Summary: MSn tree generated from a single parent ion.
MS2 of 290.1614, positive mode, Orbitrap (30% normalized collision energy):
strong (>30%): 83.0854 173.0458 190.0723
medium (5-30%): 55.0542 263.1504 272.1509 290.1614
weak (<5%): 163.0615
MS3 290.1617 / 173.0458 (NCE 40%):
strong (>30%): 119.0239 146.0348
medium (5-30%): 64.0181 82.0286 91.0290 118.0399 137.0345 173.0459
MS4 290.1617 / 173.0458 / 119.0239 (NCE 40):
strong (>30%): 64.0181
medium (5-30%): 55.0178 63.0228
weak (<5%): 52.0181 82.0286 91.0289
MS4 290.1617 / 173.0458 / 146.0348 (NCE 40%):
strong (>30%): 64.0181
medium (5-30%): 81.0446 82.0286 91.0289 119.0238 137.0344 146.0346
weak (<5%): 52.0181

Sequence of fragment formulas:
C14H20N5O2+, minus C6H15NO gives C8H5N4O+, minus C2H2N2 gives C6H3N2O+
C14H20N5O2+, minus C6H15NO gives C8H5N4O+, minus CHN gives C7H4N3O+
Ionized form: [M+H]+. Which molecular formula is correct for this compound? C14H19N5O2. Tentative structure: CC(C)(O)C(C)(C)NC(=O)c1ccc(-n2cncn2)nc1.
